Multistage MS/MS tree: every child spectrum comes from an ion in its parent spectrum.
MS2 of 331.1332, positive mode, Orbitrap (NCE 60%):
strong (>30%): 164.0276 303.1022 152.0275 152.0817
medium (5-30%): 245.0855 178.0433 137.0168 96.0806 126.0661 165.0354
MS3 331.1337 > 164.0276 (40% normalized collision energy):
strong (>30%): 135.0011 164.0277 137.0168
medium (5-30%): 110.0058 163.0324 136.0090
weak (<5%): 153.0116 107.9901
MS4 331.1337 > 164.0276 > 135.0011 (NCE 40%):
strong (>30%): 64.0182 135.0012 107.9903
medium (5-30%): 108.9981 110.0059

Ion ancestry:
C15H19N6OS+ -(C8H13N3O)-> C7H6N3S+ -(CH3N)-> C6H3N2S+
State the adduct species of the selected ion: [M+H]+
Formula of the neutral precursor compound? C15H18N6OS
Report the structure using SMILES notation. CCn1c(C2CCN(c3ncnc4ccsc34)CC2)n[nH]c1=O
